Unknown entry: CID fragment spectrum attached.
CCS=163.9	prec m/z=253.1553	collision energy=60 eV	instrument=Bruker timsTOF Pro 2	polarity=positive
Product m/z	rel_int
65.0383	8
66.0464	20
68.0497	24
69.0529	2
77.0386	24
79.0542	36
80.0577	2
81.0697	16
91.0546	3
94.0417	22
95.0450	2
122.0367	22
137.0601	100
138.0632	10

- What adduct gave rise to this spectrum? [M+H]+
- Molecular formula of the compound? C13H20N2O3
- Chemical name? 5-ethyl-N-(4-methoxypyrrolidin-3-yl)-3-methylfuran-2-carboxamide
- Compound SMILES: CCc1cc(C)c(C(=O)NC2CNCC2OC)o1
